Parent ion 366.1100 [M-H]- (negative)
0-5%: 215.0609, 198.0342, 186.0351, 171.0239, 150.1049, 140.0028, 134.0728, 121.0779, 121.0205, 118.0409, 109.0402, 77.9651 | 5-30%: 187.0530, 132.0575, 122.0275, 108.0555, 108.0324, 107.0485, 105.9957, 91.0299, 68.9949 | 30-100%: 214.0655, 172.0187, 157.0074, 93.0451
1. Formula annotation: C14H20F3N3O3S
2. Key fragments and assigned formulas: 214.0655 C8H12N3O2S-, 172.0187 C5H6N3O2S-, 157.0074 C5H5N2O2S-, 93.0451 C5H5N2-, 68.9949 CF3-
3. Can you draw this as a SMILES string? CC(C)NS(=O)(=O)c1cccnc1N1CCC(O)(C(F)(F)F)CC1
4. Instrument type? Bruker timsTOF Pro 2
5. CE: 60 eV
6. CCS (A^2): 179.7
